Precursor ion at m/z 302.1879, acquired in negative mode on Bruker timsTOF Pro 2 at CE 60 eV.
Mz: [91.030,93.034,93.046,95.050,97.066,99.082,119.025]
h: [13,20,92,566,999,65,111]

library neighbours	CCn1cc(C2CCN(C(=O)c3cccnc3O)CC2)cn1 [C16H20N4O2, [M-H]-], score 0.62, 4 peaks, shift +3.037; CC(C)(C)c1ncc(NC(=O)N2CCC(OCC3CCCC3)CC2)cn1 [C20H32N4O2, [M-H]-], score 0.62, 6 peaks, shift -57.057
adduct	[M-H]-
formula	C17H25N3O2
precursor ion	C17H24N3O2-
rdbe	7
smiles	O=C(Nc1cccnc1)N1CCC(OC2CCCCC2)CC1
